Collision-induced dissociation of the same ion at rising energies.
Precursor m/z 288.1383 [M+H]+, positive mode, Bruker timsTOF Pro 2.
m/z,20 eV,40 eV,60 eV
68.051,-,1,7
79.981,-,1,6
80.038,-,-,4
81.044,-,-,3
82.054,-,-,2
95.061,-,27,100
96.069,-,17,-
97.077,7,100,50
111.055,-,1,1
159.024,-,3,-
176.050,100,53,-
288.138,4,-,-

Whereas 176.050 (C5H10N3O2S+) is the most intense fragment under gentle conditions, 95.061 (C5H7N2+) prevails under harsh ones.
{"fragments": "176.050 C5H10N3O2S+, 97.077 C5H9N2+, 96.069 C5H8N2+, 95.061 C5H7N2+", "formula": "C12H21N3O3S", "smiles": "c1(S(=O)(=O)NC2(CC)CCOCC2)c(C)cnn1C"}
